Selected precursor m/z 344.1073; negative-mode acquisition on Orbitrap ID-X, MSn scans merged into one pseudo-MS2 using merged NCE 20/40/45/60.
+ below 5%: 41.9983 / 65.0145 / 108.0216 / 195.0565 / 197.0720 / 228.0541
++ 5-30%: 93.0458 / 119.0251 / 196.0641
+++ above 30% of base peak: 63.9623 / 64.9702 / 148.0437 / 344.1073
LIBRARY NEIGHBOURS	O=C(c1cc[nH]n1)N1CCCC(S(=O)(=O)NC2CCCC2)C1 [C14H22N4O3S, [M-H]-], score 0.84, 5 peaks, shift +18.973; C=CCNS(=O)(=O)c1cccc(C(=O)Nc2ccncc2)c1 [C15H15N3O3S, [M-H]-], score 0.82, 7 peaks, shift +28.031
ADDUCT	[M-H]-
CANDIDATE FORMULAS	C17H19N3O3S (-0.4 ppm), C12H26Cl2N3O2P (+1.8 ppm), C10H13F6N7 (+2.6 ppm), C14H17F2N3O5 (+2.8 ppm), C11H22Cl2FN5O2 (+3.2 ppm); 35 CHNOPSFCl formulas within 5 ppm
FORMULA	C17H19N3O3S
FRAGMENTS	196.0641 C12H8N2O-; 148.0437 C5H10NO2S-; 119.0251 C6H3N2O-; 64.9702 HO2S-; 63.9623 O2S-
DIAGNOSTIC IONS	41.9983 = cyanate
SMILES	O=C(Nc1cccnc1)c1cccc(S(=O)(=O)N2CCCCC2)c1
